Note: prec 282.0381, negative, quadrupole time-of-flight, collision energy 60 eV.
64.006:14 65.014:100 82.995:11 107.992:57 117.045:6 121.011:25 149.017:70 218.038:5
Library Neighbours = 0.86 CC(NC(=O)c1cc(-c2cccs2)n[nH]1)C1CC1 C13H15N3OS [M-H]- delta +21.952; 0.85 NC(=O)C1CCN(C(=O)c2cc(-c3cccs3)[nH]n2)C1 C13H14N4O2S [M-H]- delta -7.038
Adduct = [M-H]-
Formula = C11H13N3O2S2
Fragments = 218.038 C10H8N3OS-, 149.017 C7H5N2S-, 82.995 C4H3S-, 65.014 C3HN2-, 64.006 C3N2-
Smiles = c1c(-c2cccs2)n[nH]c1C(=O)NCCS(C)=O
